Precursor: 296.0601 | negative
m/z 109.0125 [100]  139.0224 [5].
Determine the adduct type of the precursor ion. [M-H]-. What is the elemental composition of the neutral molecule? C13H15NO5S. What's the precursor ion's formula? C13H14NO5S-. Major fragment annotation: 139.0224 C7H7OS-; 109.0125 C6H5S-. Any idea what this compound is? 4-{4H,6H,7H-thieno[3,2-c]pyran-2-carbonyl}morpholine-2-carboxylic acid. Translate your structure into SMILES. s1c(C(=O)N2CCOC(C(=O)O)C2)cc2c1CCOC2. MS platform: Bruker timsTOF Pro 2. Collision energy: 60 eV. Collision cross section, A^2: 170.0.
